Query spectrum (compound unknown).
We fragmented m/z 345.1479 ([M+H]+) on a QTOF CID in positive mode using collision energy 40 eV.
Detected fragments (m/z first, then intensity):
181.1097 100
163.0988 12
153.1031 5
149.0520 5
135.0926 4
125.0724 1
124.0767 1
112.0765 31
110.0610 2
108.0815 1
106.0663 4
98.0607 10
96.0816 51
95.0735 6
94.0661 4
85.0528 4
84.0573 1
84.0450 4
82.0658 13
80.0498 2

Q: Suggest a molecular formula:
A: C16H17FN6O2
Q: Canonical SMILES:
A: n1oc(CN2CCC(O)(Cn3ccnn3)C2)nc1-c1ccc(F)cc1
